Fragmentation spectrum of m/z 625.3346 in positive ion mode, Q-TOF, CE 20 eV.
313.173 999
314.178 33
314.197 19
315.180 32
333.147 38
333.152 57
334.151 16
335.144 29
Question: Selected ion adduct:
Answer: [2M+H]+
Question: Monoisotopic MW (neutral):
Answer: 312.1649
Question: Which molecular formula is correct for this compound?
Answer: C16H22F2N2O2
Question: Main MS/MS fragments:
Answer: 313.173 C16H23F2N2O2+
Question: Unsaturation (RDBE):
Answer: 6
